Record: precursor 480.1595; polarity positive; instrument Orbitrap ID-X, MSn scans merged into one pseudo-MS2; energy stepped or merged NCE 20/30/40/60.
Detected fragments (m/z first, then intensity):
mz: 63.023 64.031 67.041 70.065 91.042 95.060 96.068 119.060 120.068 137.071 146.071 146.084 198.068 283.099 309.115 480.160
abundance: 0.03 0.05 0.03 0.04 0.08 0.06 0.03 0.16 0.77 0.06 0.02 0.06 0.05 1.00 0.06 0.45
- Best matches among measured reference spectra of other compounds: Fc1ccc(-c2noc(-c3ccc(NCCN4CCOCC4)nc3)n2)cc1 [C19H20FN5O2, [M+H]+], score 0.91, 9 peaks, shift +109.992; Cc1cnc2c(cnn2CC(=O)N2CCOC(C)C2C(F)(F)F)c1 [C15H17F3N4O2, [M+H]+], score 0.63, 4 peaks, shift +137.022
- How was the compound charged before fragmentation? [M+H]+
- What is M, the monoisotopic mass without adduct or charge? 479.1524
- Formula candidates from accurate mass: C25H23ClFN5O2 (-0.4 ppm), C24H27ClFNO6 (+2.4 ppm), C12H27F2N9O5S2 (-4.7 ppm); 150 CHNOPSFCl formulas within 5 ppm
- Predicted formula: C25H23ClFN5O2
- What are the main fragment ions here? 283.099 C15H12FN4O+; 119.060 C7H7N2+; 95.060 C5H7N2+
- Write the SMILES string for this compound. Fc1cccc(-c2noc(-c3ccc(N4CCN(CCOc5ccc(Cl)cc5)CC4)nc3)n2)c1
